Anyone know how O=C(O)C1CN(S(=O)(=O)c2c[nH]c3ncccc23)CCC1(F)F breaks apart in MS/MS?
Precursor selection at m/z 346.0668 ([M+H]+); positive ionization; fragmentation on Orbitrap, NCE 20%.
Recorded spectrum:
119.0602 (0.03) 128.0502 (0.02) 135.0551 (0.04) 166.0672 (0.04) 181.0064 (0.33) 183.0221 (0.12) 282.0705 (0.03) 346.0658 (1.00)
